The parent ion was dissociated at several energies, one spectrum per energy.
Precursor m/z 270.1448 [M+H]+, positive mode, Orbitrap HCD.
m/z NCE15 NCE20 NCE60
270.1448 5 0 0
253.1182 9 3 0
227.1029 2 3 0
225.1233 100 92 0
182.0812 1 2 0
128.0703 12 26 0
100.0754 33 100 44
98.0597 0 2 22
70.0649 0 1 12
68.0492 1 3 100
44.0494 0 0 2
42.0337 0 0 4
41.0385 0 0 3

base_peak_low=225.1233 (C11H17N2O3+); base_peak_high=68.0492 (C4H6N+)
Question: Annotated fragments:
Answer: 225.1233 C11H17N2O3+, 128.0703 C6H10NO2+, 100.0754 C5H10NO+, 98.0597 C5H8NO+, 70.0649 C4H8N+, 68.0492 C4H6N+
Question: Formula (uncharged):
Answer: C12H19N3O4
Question: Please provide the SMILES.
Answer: COC1CC(C(N)=O)N(C(=O)C2CC(=O)N(C)C2)C1
